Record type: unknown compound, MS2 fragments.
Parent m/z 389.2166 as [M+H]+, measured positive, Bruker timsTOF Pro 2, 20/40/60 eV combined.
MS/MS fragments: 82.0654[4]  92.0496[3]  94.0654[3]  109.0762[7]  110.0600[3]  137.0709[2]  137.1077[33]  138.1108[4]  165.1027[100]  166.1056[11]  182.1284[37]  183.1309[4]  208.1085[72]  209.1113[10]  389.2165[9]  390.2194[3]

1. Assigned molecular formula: C18H27F3N4O2
2. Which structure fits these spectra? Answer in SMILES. CCc1n[nH]c(=O)c(CNC(=O)NC(C2CCCCC2)C(F)(F)F)c1CC
